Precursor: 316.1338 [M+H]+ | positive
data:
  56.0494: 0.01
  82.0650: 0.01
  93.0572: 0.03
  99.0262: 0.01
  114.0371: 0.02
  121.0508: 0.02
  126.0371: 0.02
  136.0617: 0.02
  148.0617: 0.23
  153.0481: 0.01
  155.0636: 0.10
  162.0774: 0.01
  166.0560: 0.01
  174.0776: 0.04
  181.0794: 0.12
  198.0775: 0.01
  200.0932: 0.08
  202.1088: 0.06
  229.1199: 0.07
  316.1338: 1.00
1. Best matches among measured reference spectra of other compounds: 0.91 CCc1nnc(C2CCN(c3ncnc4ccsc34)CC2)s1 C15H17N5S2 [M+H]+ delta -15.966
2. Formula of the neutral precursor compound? C14H17N7S
3. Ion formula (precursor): C14H18N7S+
4. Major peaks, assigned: 202.1088 C10H12N5+; 200.0932 C10H10N5+; 181.0794 C9H13N2S+; 155.0636 C7H11N2S+; 148.0617 C6H6N5+
5. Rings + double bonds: 10
6. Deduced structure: CCc1nnc(C2CCN(c3ncnc4nc[nH]c34)CC2)s1
7. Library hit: 6-[4-(5-ethyl-1,3,4-thiadiazol-2-yl)piperidin-1-yl]-9H-purine
8. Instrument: Orbitrap ID-X
9. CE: NCE 20/60 merged
